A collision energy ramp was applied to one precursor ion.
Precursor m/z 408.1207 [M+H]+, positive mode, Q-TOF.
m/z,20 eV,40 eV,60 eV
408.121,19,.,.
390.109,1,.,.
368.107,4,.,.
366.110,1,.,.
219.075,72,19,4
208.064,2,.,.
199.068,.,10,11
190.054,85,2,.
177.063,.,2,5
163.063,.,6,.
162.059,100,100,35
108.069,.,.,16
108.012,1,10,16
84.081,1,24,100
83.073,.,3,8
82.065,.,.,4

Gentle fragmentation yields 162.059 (C6H12NO2S+) as the main ion, while stronger fragmentation makes 84.081 (C5H10N+) the main ion.
- Elemental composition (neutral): C16H20F3N3O4S
- Annotated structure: CC(=O)Nc1ccc(NC(=O)C2CCCN(S(C)(=O)=O)C2)c(C(F)(F)F)c1
- Title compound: N-[4-acetamido-2-(trifluoromethyl)phenyl]-1-methanesulfonylpiperidine-3-carboxamide
